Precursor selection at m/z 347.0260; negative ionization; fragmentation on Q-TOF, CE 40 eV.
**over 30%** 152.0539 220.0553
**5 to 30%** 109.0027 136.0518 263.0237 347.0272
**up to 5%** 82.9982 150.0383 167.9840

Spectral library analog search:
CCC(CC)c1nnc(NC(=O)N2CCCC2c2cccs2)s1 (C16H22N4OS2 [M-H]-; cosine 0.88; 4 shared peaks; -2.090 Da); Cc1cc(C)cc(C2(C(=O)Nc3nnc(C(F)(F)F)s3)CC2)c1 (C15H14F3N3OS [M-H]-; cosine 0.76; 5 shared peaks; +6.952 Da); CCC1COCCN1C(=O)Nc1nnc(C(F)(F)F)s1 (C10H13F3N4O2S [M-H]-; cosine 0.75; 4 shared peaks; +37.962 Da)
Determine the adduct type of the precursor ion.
[M-H]-
So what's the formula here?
C12H11F3N4OS2
Structure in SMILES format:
O=C(Nc1nnc(C(F)(F)F)s1)N1CCCC1c1cccs1
Q: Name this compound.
2-(thiophen-2-yl)-N-[5-(trifluoromethyl)-1,3,4-thiadiazol-2-yl]pyrrolidine-1-carboxamide
